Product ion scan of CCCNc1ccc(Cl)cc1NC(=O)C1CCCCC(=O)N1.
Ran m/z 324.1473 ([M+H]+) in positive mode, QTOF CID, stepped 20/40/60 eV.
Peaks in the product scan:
306.1381:999 289.1115:173 219.0693:105 247.0833:104 142.0301:100 185.0849:84 205.0539:69 112.0766:68 324.1486:45 191.0376:44 143.0378:41 153.0222:37 166.0301:35 195.0695:34 192.0453:33 261.1158:33 84.0814:33 190.0307:28
